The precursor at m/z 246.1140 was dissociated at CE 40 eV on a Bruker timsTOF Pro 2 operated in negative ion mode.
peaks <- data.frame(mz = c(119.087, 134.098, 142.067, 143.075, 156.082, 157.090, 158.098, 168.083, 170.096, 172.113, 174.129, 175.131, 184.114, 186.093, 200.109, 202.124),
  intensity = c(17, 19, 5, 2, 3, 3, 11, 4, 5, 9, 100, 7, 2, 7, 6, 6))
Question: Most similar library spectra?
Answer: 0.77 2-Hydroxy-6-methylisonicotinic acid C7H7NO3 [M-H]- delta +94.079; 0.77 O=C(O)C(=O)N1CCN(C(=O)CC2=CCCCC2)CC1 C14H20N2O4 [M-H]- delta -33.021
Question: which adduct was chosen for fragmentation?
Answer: [M-H]-
Question: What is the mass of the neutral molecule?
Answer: 247.1208
Question: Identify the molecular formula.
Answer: C14H17NO3
Question: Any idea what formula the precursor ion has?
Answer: C14H16NO3-
Question: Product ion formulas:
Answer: 174.129 C12H16N-, 134.098 C9H12N-, 119.087 C9H11-
Question: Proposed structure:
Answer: CC(C)c1ccc(N2CCC(C(=O)O)C2=O)cc1
